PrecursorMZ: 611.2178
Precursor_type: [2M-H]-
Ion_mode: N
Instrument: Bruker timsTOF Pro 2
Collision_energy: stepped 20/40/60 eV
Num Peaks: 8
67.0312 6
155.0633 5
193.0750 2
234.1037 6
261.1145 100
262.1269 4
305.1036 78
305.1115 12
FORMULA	C17H14N4O2
FRAGMENTS	305.1036 C17H13N4O2-, 261.1145 C16H13N4-, 67.0312 C3H3N2-
NAME	4-[2-(1-methyl-1H-pyrazol-5-yl)ethenyl]-2-phenylpyrimidine-5-carboxylic acid
SMILES	Cn1nccc1C=Cc1nc(-c2ccccc2)ncc1C(=O)O
